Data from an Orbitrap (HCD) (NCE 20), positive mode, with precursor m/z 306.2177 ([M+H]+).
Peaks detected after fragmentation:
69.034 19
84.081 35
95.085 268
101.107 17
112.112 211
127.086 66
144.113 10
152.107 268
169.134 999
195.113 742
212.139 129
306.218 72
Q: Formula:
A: C17H27N3O2
Q: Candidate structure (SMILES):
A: O=C(NCC1=CCCCC1)NC1CCN(C(=O)C2CC2)CC1
